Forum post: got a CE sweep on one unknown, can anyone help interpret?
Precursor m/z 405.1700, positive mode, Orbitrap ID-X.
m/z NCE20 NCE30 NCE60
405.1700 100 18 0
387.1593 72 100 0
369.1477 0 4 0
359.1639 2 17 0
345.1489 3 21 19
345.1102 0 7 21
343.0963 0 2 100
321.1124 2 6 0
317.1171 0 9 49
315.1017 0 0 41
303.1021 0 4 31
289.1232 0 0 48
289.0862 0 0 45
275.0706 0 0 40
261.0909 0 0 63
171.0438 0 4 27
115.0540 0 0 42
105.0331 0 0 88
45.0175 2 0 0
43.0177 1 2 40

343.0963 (C22H15O4+) becomes the base peak at high energy, while 405.1700 (C25H25O5+) holds that role at low energy.
Adduct: [M+H]+
Fragments: 387.1593 C25H23O4+, 359.1639 C24H23O3+, 345.1489 C23H21O3+, 343.0963 C22H15O4+, 317.1171 C21H17O3+, 315.1017 C21H15O3+, 303.1021 C20H15O3+, 289.1232 C20H17O2+
Formula: C25H24O5
Class: Prenylated neoflavonoids
Smiles: CCC(C)C(=O)c1c2c(c3oc(=O)cc(-c4ccccc4)c3c1O)C=CC(C)(C)O2
Name: MAB5
